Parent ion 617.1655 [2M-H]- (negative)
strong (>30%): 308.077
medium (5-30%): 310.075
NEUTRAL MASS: 309.0856
FORMULA: C12H15ClF3N3O
INSTRUMENT: Bruker timsTOF Pro 2
COLLISION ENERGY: 40 eV
CCS: 224.2
